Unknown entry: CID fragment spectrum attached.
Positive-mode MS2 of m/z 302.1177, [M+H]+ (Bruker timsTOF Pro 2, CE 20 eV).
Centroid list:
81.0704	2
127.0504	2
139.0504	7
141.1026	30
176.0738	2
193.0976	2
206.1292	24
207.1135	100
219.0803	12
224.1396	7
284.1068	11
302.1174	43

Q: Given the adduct [M+H]+, what is the neutral mass? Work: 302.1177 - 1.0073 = 301.1104 Da.
41 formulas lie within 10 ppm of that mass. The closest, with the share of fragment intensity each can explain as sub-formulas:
C11H17FN5O2P +0.1 ppm, 94%
C12H19N3O4S +2.6 ppm, 99%
C8H18F2N5O3P -3.7 ppm, 81%
The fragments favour C12H19N3O4S (+2.6 ppm; RDBE 5).
Interpreting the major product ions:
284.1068 C12H18N3O3S+, loss of water (H2O)
219.0803 C8H15N2O3S+, loss of C4H5NO
207.1135 C11H15N2O2+, loss of CH5NO2S
206.1292 C11H16N3O+, loss of CH4O3S
141.1026 C7H13N2O+, loss of C5H7NO3S
Fragment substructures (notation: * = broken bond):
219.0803 *C(=O)N1CCCCC1CNS(C)(=O)=O
207.1135 *CC1CCCCN1C(=O)c1cc(C)on1
141.1026 *NCC1CCCCN1C(*)=O
Top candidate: N-{[1-(5-methyl-1,2-oxazole-3-carbonyl)piperidin-2-yl]methyl}methanesulfonamide, C12H19N3O4S, SMILES Cc1cc(C(=O)N2CCCCC2CNS(C)(=O)=O)no1
This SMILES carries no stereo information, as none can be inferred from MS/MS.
